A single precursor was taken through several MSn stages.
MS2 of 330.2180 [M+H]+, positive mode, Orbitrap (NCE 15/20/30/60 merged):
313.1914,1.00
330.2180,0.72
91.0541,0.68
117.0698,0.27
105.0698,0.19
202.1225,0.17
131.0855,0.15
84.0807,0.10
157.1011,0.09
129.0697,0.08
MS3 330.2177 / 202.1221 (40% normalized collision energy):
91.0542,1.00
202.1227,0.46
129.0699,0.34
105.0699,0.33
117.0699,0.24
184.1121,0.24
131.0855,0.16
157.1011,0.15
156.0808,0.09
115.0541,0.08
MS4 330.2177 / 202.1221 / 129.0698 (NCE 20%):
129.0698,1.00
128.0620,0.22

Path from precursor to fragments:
C19H28N3O2+, minus C6H12N2O gives C13H16NO+, minus C3H7NO gives C10H9+
- Write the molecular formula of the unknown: C19H27N3O2
- Proposed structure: NC(=O)N1CCCC(C(=O)N2CCCC(c3ccccc3)CC2)C1
